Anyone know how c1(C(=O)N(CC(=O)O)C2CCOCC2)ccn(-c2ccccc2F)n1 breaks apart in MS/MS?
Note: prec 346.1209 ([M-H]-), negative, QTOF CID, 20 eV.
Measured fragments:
346.1199 999
161.0519 926
218.0736 226
141.0461 175
254.1122 78
302.1264 43
217.0674 41
288.1151 23
Ion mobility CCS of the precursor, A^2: 194.0
